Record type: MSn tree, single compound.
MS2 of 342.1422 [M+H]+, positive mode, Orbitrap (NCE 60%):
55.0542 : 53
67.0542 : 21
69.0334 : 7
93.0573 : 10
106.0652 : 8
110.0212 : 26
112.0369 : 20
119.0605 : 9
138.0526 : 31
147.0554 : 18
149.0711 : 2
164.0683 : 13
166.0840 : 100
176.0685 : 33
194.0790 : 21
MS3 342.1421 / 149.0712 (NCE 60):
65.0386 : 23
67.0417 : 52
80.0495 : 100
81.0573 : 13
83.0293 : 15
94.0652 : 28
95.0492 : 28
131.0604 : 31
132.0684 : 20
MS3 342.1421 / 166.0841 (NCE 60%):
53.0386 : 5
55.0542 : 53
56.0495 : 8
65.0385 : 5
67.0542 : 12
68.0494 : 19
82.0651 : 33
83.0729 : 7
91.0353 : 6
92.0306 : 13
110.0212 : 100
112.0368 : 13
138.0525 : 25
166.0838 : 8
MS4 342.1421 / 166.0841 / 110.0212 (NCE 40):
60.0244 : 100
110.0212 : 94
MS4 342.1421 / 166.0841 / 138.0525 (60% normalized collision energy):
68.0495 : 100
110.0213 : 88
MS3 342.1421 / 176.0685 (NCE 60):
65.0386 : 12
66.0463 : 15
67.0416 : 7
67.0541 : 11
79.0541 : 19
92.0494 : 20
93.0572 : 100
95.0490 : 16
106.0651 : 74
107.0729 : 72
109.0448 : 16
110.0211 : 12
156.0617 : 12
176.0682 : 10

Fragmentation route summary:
C16H19F3N3O2+, minus C8H10F3NO gives C8H9N2O+
C16H19F3N3O2+, minus C9H8N2O2 gives C7H11F3N+, minus C4H8 gives C3H3F3N+
C16H19F3N3O2+, minus C9H8N2O2 gives C7H11F3N+, minus C2H4 gives C5H7F3N+
C16H19F3N3O2+, minus C8H10N2O2 gives C8H9F3N+
formula	C16H18F3N3O2
smiles	O=C1CN(C(=O)C2CCN(CC(F)(F)F)CC2)c2ccccc2N1
